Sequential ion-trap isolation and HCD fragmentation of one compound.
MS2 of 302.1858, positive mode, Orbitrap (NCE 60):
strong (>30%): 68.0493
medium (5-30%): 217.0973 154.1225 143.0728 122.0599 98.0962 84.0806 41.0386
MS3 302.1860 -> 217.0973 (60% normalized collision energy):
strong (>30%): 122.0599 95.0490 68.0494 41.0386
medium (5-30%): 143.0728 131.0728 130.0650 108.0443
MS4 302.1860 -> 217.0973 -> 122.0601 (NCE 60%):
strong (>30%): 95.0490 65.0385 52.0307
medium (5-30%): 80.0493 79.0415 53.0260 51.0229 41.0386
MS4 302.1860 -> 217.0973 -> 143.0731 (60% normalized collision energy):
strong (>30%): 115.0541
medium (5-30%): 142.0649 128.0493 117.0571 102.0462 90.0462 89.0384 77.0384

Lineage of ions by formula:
C17H24N3O2+ -(C5H11N)-> C12H13N2O2+ -(C5H5NO)-> C7H8NO+
ADDUCT	[M+H]+
FORMULA	C17H23N3O2
SMILES	COc1ccc(NC(=O)NCC#CCN2CCCCC2)cc1
